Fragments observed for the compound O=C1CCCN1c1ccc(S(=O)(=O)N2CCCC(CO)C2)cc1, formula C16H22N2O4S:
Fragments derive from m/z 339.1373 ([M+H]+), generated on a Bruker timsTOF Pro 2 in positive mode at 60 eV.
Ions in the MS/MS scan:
intense	104.050 [C7H6N+] 117.059 [C8H7N+] 132.045 [C8H6NO+] 160.076 [C10H10NO+]
moderate	77.039 [C6H5+] 79.055 [C6H7+] 90.034 [C6H4N+] 91.055 96.081 [C6H10N+] 103.055 [C8H7+] 105.070 115.055 [C9H7+] 118.029 [C7H4NO+] 130.066 [C9H8N+] 131.074 [C9H9N+] 132.082 [C9H10N+] 176.071
faint	84.081 [C5H10N+] 93.057 [C6H7N+] 114.092 [C6H12NO+]
